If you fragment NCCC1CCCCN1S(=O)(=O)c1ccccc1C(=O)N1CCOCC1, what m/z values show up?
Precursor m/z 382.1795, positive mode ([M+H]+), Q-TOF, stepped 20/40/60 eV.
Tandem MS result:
77.039 <6>[C6H5+] 85.052 <4>[C4H7NO+] 86.060 <4>[C4H8NO+]
95.086 <11>[C7H11+] 102.034 <3>[C7H4N+] 105.034 <10>[C7H5O+]
120.021 <2> 146.060 <3>[C9H8NO+] 153.000 <3>[C7H5O2S+]
165.996 <4>[C7H4NO2S+] 168.996 <21>[C7H5O3S+] 184.007 <3>[C7H6NO3S+]
196.007 <3>[C8H6NO3S+] 210.022 <13>[C9H8NO3S+] 254.049 <86>[C11H12NO4S+]
256.046 <5> 295.111 <5>[C14H19N2O3S+] 382.181 <100>[C18H28N3O4S+]
CCS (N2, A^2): 184.6
